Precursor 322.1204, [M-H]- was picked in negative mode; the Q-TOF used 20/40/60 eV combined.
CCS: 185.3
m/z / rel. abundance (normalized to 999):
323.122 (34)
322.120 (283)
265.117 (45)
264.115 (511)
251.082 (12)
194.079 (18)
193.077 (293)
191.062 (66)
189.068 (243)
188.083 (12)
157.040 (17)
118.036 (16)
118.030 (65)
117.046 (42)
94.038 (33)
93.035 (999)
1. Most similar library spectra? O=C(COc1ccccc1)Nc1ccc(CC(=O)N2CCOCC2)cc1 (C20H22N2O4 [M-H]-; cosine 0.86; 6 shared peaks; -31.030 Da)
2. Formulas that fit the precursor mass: C18H17N3O3 (+2.1 ppm), C13H17F4N3O2 (+6.1 ppm), C13H26ClN3S2 (+6.2 ppm); 43 CHNOPSFCl formulas within 10 ppm
3. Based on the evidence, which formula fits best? C18H17N3O3
4. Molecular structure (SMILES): CCc1nnc(-c2cccc(NC(=O)COc3ccccc3)c2)o1
